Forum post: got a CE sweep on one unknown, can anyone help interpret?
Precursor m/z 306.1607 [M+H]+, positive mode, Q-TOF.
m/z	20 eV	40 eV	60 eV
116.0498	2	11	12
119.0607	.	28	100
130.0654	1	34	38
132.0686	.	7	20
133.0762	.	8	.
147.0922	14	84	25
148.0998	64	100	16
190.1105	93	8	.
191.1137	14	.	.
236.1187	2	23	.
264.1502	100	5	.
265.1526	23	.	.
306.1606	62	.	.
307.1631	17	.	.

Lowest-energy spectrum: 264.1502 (C17H18N3+) on top. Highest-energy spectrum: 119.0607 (C7H7N2+) on top.
{"fragments": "264.1502 C17H18N3+; 236.1187 C15H14N3+; 190.1105 C11H14N2O+; 148.0998 C9H12N2+; 147.0922 C9H11N2+; 132.0686 C8H8N2+; 130.0654 C9H8N+; 119.0607 C7H7N2+", "formula": "C19H19N3O", "smiles": "CC(=O)N1CCCN(Cc2cccc(C#N)c2)c2ccccc21"}
